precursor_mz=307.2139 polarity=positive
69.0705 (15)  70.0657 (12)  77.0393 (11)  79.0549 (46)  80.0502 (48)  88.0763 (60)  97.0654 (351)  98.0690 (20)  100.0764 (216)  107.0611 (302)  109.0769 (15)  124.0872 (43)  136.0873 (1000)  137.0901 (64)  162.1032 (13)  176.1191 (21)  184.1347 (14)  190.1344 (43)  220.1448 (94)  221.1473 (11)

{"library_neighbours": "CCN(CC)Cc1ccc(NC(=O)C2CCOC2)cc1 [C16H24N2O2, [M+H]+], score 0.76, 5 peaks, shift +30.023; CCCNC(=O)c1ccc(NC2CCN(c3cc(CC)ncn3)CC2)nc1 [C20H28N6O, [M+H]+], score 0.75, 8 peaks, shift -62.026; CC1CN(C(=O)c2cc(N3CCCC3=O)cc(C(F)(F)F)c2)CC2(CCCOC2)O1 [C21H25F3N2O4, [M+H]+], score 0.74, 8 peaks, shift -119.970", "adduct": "[M+H]+", "neutral_mass": "306.2056", "formula": "C16H26N4O2", "diagnostic_ions": "100.0764 = methylene-morpholinium", "groups": "tertiary amine; morpholine", "smiles": "Cc1cnc(C)c(NCC2(N3CCOCC3)CCCOC2)n1", "instrument": "Bruker timsTOF Pro 2", "collision_energy": "40 eV", "ccs": "169.8"}
